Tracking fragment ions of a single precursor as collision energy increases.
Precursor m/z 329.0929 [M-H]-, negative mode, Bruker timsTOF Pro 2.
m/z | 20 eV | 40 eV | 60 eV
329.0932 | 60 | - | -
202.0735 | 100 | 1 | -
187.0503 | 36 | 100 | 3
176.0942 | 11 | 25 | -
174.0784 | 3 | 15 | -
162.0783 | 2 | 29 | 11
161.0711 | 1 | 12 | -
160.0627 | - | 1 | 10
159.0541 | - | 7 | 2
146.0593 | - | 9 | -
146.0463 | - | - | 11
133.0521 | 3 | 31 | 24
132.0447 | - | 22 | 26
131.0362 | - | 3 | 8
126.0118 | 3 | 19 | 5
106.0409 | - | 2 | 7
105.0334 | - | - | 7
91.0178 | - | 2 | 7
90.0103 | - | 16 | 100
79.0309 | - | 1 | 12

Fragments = 202.0735 C9H8N5O-; 176.0942 C8H10N5-; 174.0784 C8H8N5-; 162.0783 C7H8N5-; 161.0711 C9H9N2O-; 160.0627 C7H6N5-; 146.0463 C6H4N5-; 133.0521 C6H5N4-
Formula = C15H15ClN6O
Smiles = CN(CC(=O)Nc1ccc(Cl)cc1)c1ncnc2c1cnn2C
